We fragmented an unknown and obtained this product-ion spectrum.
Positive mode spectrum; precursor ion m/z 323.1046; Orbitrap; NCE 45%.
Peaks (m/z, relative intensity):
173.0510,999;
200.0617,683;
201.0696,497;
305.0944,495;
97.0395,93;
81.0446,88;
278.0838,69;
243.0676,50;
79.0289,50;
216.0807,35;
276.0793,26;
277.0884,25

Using [M+H]+, the arithmetic 323.1046 - 1.0073 gives 322.0973 Da for M.
Tolerance 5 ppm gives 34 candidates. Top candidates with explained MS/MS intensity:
C9H19N6O3PS -1.2 ppm, 99%
C16H11FN6O -1.6 ppm, 99%
C10H19ClN6O2S -1.7 ppm, 99%
C8H13ClF2N10 -2.5 ppm, 77%
C11H14N8O2S +4.0 ppm, 46%
Coverage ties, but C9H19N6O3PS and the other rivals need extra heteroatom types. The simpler C16H11FN6O is right (-1.6 ppm; RDBE 14).
Proposed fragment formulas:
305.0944 C16H10FN6+, loss of water (H2O)
243.0676 C12H8FN4O+, loss of C4H4N2
200.0617 C11H7FN3+, loss of C5H5N3O
81.0446 C4H5N2+, loss of C12H7FN4O
79.0289 C4H3N2+, loss of C12H9FN4O
Into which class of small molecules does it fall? Diazanaphthalenes / Benzodiazines
Our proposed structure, c1(NNC(=O)c2cnccn2)nc2cc(F)ccc2n2cccc12, matches the formula C16H11FN6O.
